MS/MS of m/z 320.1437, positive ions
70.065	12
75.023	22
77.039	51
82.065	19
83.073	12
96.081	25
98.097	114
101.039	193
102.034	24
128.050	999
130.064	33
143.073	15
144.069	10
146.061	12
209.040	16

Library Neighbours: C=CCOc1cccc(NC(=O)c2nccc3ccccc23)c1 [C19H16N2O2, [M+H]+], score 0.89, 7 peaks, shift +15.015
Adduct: [M+H]+
Neutral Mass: 319.1354
Formula: C16H21N3O2S
Precursor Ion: C16H22N3O2S+
Smiles: c1ccc2c(S(=O)(=O)N3CCCC(C)C3CN)cccc2n1
Instrument: Bruker timsTOF Pro 2
Collision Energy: 60 eV
Ccs: 174.5
